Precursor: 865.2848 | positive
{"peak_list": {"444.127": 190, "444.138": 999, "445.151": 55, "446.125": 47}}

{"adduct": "[2M+Na]+", "formula": "C23H23N3O3S", "smiles": "COc1ccccc1-c1csc(C2CCCN(C(=O)c3ccc(C(N)=O)cc3)C2)n1", "instrument": "Bruker timsTOF Pro 2", "collision_energy": "40 eV", "ccs": "280.9"}
